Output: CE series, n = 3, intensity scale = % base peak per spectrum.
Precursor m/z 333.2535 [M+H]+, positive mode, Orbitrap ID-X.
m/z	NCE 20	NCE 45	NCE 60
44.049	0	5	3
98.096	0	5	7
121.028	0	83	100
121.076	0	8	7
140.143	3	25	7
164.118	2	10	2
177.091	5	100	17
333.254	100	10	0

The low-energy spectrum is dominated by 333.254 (C20H33N2O2+), the high-energy spectrum by 121.028 (C7H5O2+).
Fragments: 177.091 C11H13O2+, 140.143 C9H18N+, 121.028 C7H5O2+
Formula: C20H32N2O2
Smiles: CCCCOc1ccc(C(=O)NCC2CCN(C(C)C)CC2)cc1
